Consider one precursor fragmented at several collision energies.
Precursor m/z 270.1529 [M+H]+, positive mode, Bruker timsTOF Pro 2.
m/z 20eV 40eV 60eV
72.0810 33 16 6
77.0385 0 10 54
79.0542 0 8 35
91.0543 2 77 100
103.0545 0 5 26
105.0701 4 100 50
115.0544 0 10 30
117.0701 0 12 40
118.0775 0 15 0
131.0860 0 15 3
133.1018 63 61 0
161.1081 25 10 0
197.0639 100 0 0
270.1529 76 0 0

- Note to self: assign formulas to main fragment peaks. 197.0639 C10H13O2S+; 133.1018 C10H13+; 131.0860 C10H11+; 118.0775 C9H10+; 117.0701 C9H9+; 115.0544 C9H7+; 79.0542 C6H7+; 77.0385 C6H5+
- Which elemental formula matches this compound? C14H23NO2S
- Structure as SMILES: c1cc(C(C)(C)C)ccc1S(=O)(=O)N(CC)CC
